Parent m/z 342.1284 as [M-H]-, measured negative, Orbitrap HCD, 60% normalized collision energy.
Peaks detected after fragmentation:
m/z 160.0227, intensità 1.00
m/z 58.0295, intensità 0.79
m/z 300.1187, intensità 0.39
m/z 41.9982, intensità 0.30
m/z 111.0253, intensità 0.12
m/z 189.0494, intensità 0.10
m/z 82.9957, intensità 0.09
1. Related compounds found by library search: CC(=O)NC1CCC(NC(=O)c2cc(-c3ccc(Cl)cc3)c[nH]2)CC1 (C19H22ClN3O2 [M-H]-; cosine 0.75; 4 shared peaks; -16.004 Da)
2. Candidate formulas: C18H21N3O2S (+0.7 ppm), C15H25ClF3NS (+2.5 ppm), C13H16F3N7O (-3.4 ppm), C15H19F6NO (-4.1 ppm), C16H26NO3PS (-4.2 ppm); 29 CHNOPSFCl formulas within 5 ppm
3. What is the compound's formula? C18H21N3O2S
4. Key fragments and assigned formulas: 300.1187 C16H18N3OS-; 189.0494 C10H9N2S-; 160.0227 C9H6NS-; 58.0295 C2H4NO-; 41.9982 CNO-
5. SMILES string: CC(=O)N1CCC(C(=O)NCc2ccnc(-c3cccs3)c2)CC1
